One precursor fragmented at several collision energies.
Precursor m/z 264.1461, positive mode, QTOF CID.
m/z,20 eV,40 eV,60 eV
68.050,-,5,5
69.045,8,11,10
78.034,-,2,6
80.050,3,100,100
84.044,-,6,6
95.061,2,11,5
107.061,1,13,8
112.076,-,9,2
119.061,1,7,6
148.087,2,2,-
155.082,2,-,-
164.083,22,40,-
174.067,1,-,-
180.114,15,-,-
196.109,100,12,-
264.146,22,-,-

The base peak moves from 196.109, C9H14N3O2+, at the lowest energy to 80.050, C5H6N+, at the highest.
Adduct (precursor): [M+H]+
Assign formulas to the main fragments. 196.109 C9H14N3O2+; 180.114 C9H14N3O+; 164.083 C8H10N3O+; 107.061 C6H7N2+; 95.061 C5H7N2+; 80.050 C5H6N+; 69.045 C3H5N2+
Formula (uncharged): C12H17N5O2
Chemical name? 5-{[(4R)-2-(1H-imidazol-2-yl)-4-methoxypyrrolidin-1-yl]methyl}-3-methyl-1,2,4-oxadiazole
Structural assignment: n1oc(CN2CC(OC)CC2c2ncc[nH]2)nc1C
